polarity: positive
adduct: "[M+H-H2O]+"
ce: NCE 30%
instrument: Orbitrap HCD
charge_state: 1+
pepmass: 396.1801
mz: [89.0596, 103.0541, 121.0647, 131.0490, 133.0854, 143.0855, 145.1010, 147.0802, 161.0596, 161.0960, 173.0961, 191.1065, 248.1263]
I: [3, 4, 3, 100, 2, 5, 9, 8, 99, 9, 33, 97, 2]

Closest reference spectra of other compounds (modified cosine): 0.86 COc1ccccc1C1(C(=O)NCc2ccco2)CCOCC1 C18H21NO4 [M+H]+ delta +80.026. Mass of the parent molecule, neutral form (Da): 413.1838. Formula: C23H27NO6. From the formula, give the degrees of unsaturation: 11. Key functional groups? amide, alcohol, methoxy, benzene ring. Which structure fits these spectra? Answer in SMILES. OC(CCNC(=O)C1(c2ccccc2OC)CCOCC1)c1ccc2c(c1)OCO2.
